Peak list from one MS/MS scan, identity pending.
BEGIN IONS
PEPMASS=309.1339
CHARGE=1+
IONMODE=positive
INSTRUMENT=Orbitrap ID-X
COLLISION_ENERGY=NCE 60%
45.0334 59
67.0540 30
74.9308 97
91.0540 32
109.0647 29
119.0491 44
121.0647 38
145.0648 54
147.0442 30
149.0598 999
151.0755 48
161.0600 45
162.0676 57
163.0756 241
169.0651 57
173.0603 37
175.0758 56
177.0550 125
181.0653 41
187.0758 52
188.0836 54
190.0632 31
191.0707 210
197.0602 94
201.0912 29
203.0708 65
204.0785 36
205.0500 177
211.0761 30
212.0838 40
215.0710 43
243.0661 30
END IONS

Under [M+H]+, neutral M equals 309.1339 - 1.0073 = 308.1266 Da.
Entry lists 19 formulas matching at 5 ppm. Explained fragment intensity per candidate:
C16H20O6 +2.1 ppm, 86%
C17H16N4O2 -2.3 ppm, 73%
C8H18FN8O2P -2.6 ppm, 74%
C9H18ClFN8O -3.2 ppm, 82%
Only C16H20O6 explains m/z 177.0550, assigning it to C10H9O3+; C9H18ClFN8O does not.
best_formula=C16H20O6 ppm_error=+2.1 rdbe=7
How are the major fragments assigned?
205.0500 C11H9O4+, loss of C5H12O2
191.0707 C11H11O3+, loss of C5H10O3
177.0550 C10H9O3+, loss of C6H12O3
163.0756 C10H11O2+, loss of C6H10O4
149.0598 C9H9O2+, loss of C7H12O4
The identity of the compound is COc1cc(OC)c2c(=O)oc(CC(O)CC(C)O)cc2c1, formula C16H20O6.
To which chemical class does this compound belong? Phenylpropanoids and polyketides > Isocoumarins and derivatives
